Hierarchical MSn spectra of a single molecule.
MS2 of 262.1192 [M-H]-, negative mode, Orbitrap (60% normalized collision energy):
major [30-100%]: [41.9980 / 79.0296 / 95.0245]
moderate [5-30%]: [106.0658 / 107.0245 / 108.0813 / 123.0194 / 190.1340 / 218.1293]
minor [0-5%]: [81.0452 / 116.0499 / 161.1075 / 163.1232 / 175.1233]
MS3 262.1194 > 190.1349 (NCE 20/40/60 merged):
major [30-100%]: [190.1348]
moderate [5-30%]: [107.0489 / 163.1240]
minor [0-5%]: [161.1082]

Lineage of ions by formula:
C13H16N3O3- -(C2O3)-> C11H16N3-
Chemical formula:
C13H17N3O3
Any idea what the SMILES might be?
O=C(NC(C(=O)O)C1CCCCC1)c1cnccn1
What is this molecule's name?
(S)-2-cyclohexyl-2-(pyrazine-2-carboxamido)acetic acid
